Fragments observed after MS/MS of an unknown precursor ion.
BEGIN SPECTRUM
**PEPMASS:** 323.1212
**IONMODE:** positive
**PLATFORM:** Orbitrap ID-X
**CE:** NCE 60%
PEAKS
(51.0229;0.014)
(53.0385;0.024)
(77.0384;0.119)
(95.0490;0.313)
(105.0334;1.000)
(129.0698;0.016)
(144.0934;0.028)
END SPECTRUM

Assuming [M+H]+, subtracting the adduct gives 323.1212 - 1.0073 = 322.1139 Da for the neutral.
Mass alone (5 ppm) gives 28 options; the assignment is C19H18N2OS, error -0.2 ppm, RDBE 12.
Explaining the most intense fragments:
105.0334 C7H5O+, loss of C12H14N2S; benzoyl
77.0384 C6H5+, loss of C13H14N2OS; phenyl
It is INH6, C19H18N2OS; SMILES string Cc1cc(C)c(-c2csc(NC(=O)c3ccccc3)n2)c(C)c1.
